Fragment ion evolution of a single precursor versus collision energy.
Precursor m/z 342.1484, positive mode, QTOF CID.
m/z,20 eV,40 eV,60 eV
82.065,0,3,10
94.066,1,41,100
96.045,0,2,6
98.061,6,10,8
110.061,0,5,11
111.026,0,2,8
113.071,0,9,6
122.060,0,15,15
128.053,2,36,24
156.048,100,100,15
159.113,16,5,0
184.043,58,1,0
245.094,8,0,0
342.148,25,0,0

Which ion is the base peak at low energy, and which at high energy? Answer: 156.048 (C7H10NOS+) and 94.066 (C6H8N+), respectively.
adduct: [M+H]+
fragments: 184.043 C8H10NO2S+, 159.113 C7H15N2O2+, 156.048 C7H10NOS+, 128.053 C6H10NS+, 122.060 C7H8NO+, 110.061 C6H8NO+, 98.061 C5H8NO+, 94.066 C6H8N+
formula: C15H23N3O4S
smiles: CCOC(=O)N1CCN(C(=O)C2CSC3(C)CCC(=O)N23)CC1
name: ethyl 4-{7a-methyl-5-oxo-hexahydropyrrolo[2,1-b][1,3]thiazole-3-carbonyl}piperazine-1-carboxylate
